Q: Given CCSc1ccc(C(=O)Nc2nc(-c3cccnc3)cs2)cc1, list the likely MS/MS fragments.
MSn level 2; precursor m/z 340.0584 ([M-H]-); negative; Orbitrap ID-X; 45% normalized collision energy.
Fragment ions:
175.0200:100 205.0431:10 311.0183:13 340.0574:6
